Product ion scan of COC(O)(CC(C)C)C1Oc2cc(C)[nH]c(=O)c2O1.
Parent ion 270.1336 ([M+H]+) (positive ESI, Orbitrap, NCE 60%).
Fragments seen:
Abundant (above 30% of base peak): 41.0387 [C3H5+] 45.0336 [C2H5O+] 69.0698 [C5H9+] 141.0423 [C6H7NO3+]
Less abundant (5-30%): 43.0179 [C2H3O+] 79.0542 [C6H7+] 97.0648 [C6H9O+] 98.0601 [C5H8NO+] 112.0394 [C5H6NO2+] 142.0501 [C6H8NO3+] 154.0501 [C7H8NO3+] 156.0658 [C7H10NO3+]
